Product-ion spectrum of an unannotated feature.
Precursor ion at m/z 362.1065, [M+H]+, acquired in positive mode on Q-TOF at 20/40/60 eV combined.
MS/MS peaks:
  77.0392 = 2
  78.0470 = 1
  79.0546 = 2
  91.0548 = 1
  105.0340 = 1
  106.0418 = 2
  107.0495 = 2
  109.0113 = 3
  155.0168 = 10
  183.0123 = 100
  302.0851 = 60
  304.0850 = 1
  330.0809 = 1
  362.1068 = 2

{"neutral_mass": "361.0984", "precursor_ion": "C18H20NO5S+", "fragments": "302.0851 C16H16NO3S+, 183.0123 C8H7O3S+, 155.0168 C7H7O2S+", "formula": "C18H19NO5S", "rdbe": "10", "groups": "ester; amide; methoxy; benzene ring", "smiles": "N(C(=O)c1cccc(S(C)(=O)=O)c1)C(Cc1ccccc1)C(=O)OC"}
